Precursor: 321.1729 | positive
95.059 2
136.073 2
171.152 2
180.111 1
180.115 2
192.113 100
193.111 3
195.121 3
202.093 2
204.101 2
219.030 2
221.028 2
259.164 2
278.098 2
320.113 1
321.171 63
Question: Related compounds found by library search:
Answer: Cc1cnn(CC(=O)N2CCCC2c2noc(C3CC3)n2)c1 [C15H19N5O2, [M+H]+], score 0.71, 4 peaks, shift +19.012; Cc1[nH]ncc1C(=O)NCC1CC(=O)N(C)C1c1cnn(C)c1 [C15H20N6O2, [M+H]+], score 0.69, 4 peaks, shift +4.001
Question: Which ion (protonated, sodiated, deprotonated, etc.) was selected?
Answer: [M+H-H2O]+
Question: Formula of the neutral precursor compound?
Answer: C16H23FN4O3
Question: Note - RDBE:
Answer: 7
Question: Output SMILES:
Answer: Cn1nc(C2CC(O)C(CNC(=O)C(F)=C3CCC3)C2)n(C)c1=O
Question: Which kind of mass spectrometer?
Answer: Bruker timsTOF Pro 2
Question: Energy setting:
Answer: 20 eV
Question: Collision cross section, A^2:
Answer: 173.8
